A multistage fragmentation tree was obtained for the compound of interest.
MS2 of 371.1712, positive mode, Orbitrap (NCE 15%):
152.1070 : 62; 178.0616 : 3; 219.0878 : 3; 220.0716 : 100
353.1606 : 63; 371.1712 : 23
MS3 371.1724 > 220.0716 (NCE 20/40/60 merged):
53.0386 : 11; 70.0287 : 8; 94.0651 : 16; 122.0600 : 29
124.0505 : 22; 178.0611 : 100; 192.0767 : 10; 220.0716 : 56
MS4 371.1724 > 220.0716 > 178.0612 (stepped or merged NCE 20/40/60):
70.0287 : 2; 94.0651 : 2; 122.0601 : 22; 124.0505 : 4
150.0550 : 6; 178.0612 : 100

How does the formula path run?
C19H23N4O4+ -(C9H13NO)-> C10H10N3O3+ -(C2H2O)-> C8H8N3O2+
Adduct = [M+H]+
Formula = C19H22N4O4
Smiles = Cc1[nH]c2cc(=O)[nH]n2c(=O)c1CCC(=O)NC(CO)Cc1ccccc1
Name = N-(1-benzyl-2-hydroxy-ethyl)-3-(5-methyl-2,7-dioxo-1,4-dihydropyrazolo[1,5-a]pyrimidin-6-yl)propanamide
